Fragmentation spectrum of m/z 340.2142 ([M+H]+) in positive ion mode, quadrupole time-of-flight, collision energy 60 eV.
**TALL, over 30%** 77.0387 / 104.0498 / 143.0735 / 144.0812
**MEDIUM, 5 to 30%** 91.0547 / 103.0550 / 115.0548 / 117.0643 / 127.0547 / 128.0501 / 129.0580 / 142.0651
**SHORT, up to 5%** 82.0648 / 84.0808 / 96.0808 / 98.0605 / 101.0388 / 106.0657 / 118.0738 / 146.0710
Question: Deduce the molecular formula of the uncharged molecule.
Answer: C19H25N5O
Question: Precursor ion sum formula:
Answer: C19H26N5O+
Question: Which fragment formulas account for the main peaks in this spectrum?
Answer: 146.0710 C8H8N3+; 104.0498 C7H6N+; 96.0808 C6H10N+; 91.0547 C7H7+; 77.0387 C6H5+
Question: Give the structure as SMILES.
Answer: CC(NC(=O)N(CC1CC1)CC1CC1)c1cn(-c2ccccc2)nn1
